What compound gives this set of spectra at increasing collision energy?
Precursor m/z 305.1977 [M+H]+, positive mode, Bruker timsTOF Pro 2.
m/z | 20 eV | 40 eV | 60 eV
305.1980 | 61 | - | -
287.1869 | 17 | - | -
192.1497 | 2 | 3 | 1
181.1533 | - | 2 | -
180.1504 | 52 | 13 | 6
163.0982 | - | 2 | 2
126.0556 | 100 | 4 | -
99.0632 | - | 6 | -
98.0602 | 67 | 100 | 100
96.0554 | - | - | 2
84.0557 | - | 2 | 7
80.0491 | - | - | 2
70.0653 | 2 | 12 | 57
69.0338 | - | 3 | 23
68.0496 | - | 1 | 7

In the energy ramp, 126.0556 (C6H8NO2+) starts as the base peak and 98.0602 (C5H8NO+) ends as it.
formula: C16H24N4O2
smiles: O=C(CN1CCCC1=O)Nc1cc(C2CCCCCC2)[nH]n1
name: N-(5-cycloheptyl-1H-pyrazol-3-yl)-2-(2-oxopyrrolidin-1-yl)acetamide
